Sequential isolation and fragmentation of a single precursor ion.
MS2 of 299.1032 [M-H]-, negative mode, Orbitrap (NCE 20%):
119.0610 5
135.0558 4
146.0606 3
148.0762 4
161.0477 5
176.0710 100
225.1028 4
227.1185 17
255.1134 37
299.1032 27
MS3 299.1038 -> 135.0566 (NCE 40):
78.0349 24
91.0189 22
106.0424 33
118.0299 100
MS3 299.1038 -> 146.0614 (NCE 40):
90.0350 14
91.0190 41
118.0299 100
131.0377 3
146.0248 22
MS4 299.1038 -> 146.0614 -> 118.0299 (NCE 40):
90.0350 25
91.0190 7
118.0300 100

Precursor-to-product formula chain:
C16H15N2O4- -(C9H8O3)-> C7H7N2O-
C16H15N2O4- -(C7H7NO3)-> C9H8NO- -(C2H4)-> C7H4NO-
Which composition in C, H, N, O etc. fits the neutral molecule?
C16H16N2O4
Deduced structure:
COc1cccc(CN(C)C(=O)c2ccc(C(=O)O)cn2)c1
